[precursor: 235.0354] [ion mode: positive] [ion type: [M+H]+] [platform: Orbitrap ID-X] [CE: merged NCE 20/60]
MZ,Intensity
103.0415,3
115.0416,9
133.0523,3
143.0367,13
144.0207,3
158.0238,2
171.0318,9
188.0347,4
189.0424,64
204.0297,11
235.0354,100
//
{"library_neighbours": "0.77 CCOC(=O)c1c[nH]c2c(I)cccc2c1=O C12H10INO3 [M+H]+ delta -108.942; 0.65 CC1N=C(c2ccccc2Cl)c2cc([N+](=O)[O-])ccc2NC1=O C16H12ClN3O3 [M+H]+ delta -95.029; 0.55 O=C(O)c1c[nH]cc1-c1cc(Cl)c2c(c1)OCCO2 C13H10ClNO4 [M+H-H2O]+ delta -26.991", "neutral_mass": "234.0277", "candidate_formulas": "C10H6N2O5 (+1.9 ppm), C5H9F3N2O3S (-2.0 ppm), C7H7FN2O6 (-3.0 ppm), C6H13F2O3PS (-4.2 ppm); 14 CHNOPSFCl formulas within 5 ppm", "formula": "C10H6N2O5", "fragments": "189.0424 C10H7NO3+; 188.0347 C10H6NO3+; 171.0318 C10H5NO2+; 143.0367 C9H5NO+; 115.0416 C8H5N+", "neutral_losses": "NO2 (a nitro radical) to 189.0424", "rdbe": "9", "smiles": "O=C(O)c1c[nH]c2c([N+](=O)[O-])cccc2c1=O"}
